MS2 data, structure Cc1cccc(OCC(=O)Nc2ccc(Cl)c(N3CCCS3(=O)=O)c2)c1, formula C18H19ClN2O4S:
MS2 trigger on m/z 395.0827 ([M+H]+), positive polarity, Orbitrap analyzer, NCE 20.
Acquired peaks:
strong (>30%): 259.0301 [C10H12ClN2O2S+] 121.0645 [C8H9O+]
medium (5-30%): 395.0833 [C18H20ClN2O4S+] 303.0896 [C16H16ClN2O2+] 275.1296 [C16H20ClN2+] 247.0303 [C9H12ClN2O2S+] 167.0370 [C8H8ClN2+] 153.0365
weak (<5%): 170.0636 [C8H12NOS+] 164.1067 154.0398 149.0593 [C9H9O2+] 109.0646 [C7H9O+]
